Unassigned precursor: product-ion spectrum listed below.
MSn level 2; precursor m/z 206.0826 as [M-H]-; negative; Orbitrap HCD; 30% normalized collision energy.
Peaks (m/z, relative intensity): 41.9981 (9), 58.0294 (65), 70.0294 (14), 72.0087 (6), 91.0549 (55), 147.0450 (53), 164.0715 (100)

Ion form [M-H]-; neutral M computed as 206.0826 + 1.0073 = 207.0899.
Entry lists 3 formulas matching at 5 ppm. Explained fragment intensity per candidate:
C11H13NO3 +1.6 ppm, 100%
C9H15F2NS +2.7 ppm, 18%
C8H14FNO4 -3.9 ppm, 31%
C11H13NO3 accounts for m/z 164.0715 as C9H10NO2-, something the runner-up C8H14FNO4 cannot do.
The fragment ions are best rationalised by C11H13NO3 (delta +1.6 ppm, RDBE 6).
Going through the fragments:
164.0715 C9H10NO2-, loss of ketene (C2H2O)
147.0450 C9H7O2-, loss of C2H5NO
91.0549 C7H7-, loss of C4H5NO3
72.0087 C2H2NO2-, loss of C9H10O
70.0294 C3H4NO-, loss of C8H8O2
58.0294 C2H4NO-, loss of C9H8O2
41.9981 CNO-, loss of C10H12O2; cyanate
Substructures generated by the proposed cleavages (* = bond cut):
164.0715 *NC(Cc1ccccc1)C(=O)O
147.0450 *C(Cc1ccccc1)C(=O)O
91.0549 *Cc1ccccc1
72.0087 *NC(*)C(=O)O
Classification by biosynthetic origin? Amino acids and Peptides / Small peptides
Best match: N-Acetyl-L-phenylalanine (C11H13NO3), SMILES CC(=O)NC(Cc1ccccc1)C(=O)O
